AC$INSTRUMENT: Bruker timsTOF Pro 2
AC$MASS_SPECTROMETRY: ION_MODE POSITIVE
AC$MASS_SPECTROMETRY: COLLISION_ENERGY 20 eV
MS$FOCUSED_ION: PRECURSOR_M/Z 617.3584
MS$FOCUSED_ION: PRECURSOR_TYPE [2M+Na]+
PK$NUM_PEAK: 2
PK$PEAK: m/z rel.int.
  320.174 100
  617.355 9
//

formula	C18H23N3O
fragments	320.174 C18H23N3NaO+
